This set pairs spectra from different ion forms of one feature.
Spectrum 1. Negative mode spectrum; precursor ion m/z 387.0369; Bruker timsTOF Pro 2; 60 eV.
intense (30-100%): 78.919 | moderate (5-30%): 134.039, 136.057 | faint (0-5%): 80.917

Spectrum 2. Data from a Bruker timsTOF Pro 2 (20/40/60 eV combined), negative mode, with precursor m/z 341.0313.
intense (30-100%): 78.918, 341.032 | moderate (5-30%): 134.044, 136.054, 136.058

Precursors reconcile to 342.0387 from 387.0369 as [M+HCOO]-; 342.0386 from 341.0313 as [M-H]-.
1. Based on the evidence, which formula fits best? C14H16BrFN2O2
2. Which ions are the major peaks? from the [M-H]- precursor, 136.058 C8H7FN-; 134.044 C8H5FN-; 78.918 Br-
3. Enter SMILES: CN1CC(C(=O)NCCc2ccc(F)c(Br)c2)CC1=O
4. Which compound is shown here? N-[2-(3-bromo-4-fluorophenyl)ethyl]-1-methyl-5-oxopyrrolidine-3-carboxamide
